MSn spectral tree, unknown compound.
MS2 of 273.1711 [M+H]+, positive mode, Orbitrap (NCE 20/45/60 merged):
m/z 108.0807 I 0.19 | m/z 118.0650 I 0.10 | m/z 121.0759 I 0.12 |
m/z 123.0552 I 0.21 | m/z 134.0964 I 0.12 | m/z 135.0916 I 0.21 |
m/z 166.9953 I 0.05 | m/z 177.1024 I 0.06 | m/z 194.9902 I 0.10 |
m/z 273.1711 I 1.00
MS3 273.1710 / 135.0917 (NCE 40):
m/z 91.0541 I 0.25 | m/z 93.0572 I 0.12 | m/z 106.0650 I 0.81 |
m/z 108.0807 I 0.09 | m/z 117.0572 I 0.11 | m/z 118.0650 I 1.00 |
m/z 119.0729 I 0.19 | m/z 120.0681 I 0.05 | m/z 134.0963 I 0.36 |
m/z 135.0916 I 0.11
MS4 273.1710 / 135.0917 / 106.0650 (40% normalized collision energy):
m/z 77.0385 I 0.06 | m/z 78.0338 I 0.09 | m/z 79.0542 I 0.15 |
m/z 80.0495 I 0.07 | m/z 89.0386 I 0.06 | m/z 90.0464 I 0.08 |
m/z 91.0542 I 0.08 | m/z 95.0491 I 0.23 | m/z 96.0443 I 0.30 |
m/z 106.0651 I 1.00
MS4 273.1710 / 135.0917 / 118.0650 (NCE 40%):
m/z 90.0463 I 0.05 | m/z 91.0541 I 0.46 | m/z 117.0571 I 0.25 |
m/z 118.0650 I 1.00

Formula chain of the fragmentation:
C15H21N4O+, minus C7H10N2O gives C8H11N2+, minus CH3N gives C7H8N+
C15H21N4O+, minus C7H10N2O gives C8H11N2+, minus H3N gives C8H8N+
Molecular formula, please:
C15H20N4O
Q: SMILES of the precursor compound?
CCc1cnccc1C(C)NC(=O)c1cc(C)nn1C
